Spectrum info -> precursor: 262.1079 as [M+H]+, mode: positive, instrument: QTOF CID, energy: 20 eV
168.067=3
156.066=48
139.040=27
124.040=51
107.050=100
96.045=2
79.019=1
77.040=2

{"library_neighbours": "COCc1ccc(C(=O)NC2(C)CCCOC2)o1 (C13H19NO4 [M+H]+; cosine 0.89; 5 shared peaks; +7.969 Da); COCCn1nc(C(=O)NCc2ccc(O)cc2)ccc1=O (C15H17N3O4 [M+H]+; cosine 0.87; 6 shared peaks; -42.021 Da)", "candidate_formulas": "C7H15N7O2S (-0.7 ppm), C14H15NO4 (+2.0 ppm), C15H16FNS (+7.2 ppm); 17 CHNOPSFCl formulas within 10 ppm", "formula": "C14H15NO4", "diagnostic_ions": "107.050 = hydroxybenzyl", "smiles": "c1cc(C(=O)NCc2ccc(O)cc2)oc1COC"}
